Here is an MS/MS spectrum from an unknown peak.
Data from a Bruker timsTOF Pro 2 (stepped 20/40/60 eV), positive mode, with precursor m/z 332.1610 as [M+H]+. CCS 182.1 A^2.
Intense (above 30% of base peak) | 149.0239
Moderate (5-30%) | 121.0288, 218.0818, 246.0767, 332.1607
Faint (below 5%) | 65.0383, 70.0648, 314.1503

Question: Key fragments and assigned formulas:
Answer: 314.1503 C17H20N3O3+; 246.0767 C13H12NO4+; 218.0818 C12H12NO3+; 149.0239 C8H5O3+; 121.0288 C7H5O2+
Question: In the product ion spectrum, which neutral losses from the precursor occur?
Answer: H2O (water) to 314.1503
Question: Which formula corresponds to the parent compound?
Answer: C17H21N3O4
Question: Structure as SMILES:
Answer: C1CCN(C(=O)c2ccc3c(c2)OCO3)C1C(=O)NC1CCNC1
